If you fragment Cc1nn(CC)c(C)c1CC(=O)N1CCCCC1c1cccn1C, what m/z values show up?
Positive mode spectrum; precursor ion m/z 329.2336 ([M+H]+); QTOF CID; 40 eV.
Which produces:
84.081 | 13
94.066 | 4
109.076 | 22
137.108 | 100
148.112 | 20
165.103 | 18
Ion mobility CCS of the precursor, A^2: 184.2
